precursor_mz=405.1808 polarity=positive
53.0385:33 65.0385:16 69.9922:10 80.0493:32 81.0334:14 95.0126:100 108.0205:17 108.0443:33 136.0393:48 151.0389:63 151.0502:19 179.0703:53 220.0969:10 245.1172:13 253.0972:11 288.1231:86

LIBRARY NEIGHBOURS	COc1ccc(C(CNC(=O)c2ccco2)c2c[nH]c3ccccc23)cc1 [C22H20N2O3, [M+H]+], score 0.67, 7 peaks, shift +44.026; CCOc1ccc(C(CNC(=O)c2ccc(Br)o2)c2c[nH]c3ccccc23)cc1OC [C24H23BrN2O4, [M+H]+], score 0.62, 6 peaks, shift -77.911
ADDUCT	[M+H]+
FORMULA	C24H24N2O4
PRECURSOR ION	C24H25N2O4+
SMILES	CCOc1ccc(C(CNC(=O)c2ccco2)c2c[nH]c3ccccc23)cc1OC
INSTRUMENT	Orbitrap ID-X, MSn scans merged into one pseudo-MS2
COLLISION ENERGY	NCE 20/30/40/60 merged
